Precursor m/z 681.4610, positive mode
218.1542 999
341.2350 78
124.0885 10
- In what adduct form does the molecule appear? [2M+H]+
- Which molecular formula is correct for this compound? C20H28N4O
- Proposed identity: [4-benzyl-1-({5H,6H,7H,8H-[1,2,4]triazolo[4,3-a]pyridin-3-yl}methyl)piperidin-4-yl]methanol
- Output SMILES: OCC1(Cc2ccccc2)CCN(Cc2nnc3n2CCCC3)CC1
- Which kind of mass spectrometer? Bruker timsTOF Pro 2
- Which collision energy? 60 eV
- CCS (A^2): 267.1
